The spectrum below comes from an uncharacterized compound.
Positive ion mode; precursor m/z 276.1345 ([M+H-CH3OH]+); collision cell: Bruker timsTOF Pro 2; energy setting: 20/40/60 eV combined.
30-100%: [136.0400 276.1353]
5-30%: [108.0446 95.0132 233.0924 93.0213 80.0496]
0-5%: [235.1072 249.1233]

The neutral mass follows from [M+H-CH3OH]+ as 276.1345 + 31.0189 = 307.1534 Da.
Tolerance 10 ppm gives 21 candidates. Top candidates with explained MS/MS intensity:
C15H21N3O4 +0.8 ppm, 100%
C10H22ClN7O2 +3.5 ppm, 100%
C9H22N7O3P +4.1 ppm, 100%
Fragment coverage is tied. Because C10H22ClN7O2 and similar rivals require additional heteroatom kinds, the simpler C15H21N3O4 is chosen (+0.8 ppm; RDBE 7).
So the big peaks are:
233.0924 C12H13N2O3+, loss of C2H5N
136.0400 C7H6NO2+, loss of C7H12N2O
108.0446 C6H6NO+, loss of C8H12N2O2
95.0132 C5H3O2+, loss of C9H15N3O
93.0213 C5H3NO+, loss of C9H15N2O2
80.0496 C5H6N+, loss of C9H12N2O3
Assign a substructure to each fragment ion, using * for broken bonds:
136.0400 *C(=O)c1ccc(OC)nc1
108.0446 *c1ccc(OC)nc1
93.0213 *Oc1ccc(*)cn1
80.0496 *c1ccc(*)nc1
Conclusion: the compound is CNC(=O)C1(COC)CCCN1C(=O)c1ccc(OC)nc1, formula C15H21N3O4.
